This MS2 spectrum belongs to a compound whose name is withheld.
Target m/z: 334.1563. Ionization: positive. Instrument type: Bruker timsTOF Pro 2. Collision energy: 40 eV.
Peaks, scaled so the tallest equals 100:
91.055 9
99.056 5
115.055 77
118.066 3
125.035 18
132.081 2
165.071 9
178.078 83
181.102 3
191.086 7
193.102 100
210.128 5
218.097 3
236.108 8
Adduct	[M+H]+
Formula	C20H19N3O2
Smiles	c1c(NC(=O)N2Cc3ccccc3C(c3ccccc3)C2)noc1C
